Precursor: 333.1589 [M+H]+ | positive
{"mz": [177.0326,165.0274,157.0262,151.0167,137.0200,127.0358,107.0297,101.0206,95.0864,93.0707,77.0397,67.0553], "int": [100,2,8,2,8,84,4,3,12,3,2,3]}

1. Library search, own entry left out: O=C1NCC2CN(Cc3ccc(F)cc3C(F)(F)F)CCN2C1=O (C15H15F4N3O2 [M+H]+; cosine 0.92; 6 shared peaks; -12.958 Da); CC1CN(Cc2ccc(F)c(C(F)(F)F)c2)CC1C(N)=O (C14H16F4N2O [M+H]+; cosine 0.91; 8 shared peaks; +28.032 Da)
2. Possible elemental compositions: C16H20F4N2O (+1.3 ppm), C15H25ClN2O4 (+4.0 ppm), C10H25FN4O5S (-4.1 ppm), C14H20N8S (-4.6 ppm); 49 CHNOPSFCl formulas within 10 ppm
3. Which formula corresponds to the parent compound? C16H20F4N2O
4. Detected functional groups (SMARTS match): amide; secondary amine; benzene ring; trifluoromethyl; aryl fluoride
5. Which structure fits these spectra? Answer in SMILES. NC(=O)C1CCC(CNCc2ccc(F)c(C(F)(F)F)c2)CC1
6. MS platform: Bruker timsTOF Pro 2
7. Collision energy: 60 eV
8. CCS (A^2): 182.8
